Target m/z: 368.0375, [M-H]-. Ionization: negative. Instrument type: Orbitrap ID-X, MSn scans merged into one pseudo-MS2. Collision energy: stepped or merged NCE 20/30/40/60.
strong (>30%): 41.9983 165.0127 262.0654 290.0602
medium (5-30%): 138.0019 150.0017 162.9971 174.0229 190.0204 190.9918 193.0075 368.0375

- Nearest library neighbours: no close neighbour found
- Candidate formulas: C15H8FN7O2S (+1.0 ppm), C14H15N3O5S2 (-1.5 ppm), C14H18ClF2NO2S2 (+3.3 ppm), C14H13ClFN5O2S (-4.0 ppm), C14H12FN3O6S (+4.6 ppm); 72 CHNOPSFCl formulas within 5 ppm
- Formula: C14H15N3O5S2
- Interpreted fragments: 290.0602 C13H12N3O3S-, 262.0654 C12H12N3O2S-, 193.0075 C8H5N2O2S-, 174.0229 C6H8NO3S-, 165.0127 C7H5N2OS-, 162.9971 C7H3N2OS-, 138.0019 C6H4NOS-, 41.9983 CNO-
- Seeing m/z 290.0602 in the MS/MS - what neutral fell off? CH2O2S
- Diagnostic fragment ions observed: 41.9983 = cyanate
- Output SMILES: CS(=O)(=O)N1CCCC1C(=O)Nc1nc2cc3c(cc2s1)OCO3
